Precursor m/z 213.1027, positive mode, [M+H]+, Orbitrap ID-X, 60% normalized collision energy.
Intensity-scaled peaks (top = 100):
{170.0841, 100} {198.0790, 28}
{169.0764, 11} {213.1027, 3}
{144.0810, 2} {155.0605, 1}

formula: C13H12N2O
class: Alkaloids and derivatives > Harmala alkaloids
smiles: COc1ccc2c(c1)[nH]c1c(C)nccc12
name: Harmine
